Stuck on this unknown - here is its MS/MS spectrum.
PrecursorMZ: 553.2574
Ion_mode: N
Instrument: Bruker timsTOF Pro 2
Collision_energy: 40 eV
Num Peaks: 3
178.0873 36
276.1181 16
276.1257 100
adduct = [2M-H]-
formula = C15H19NO4
smiles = Cc1ccc(OC(C)C(=O)N2CCC(C(=O)O)C2)cc1
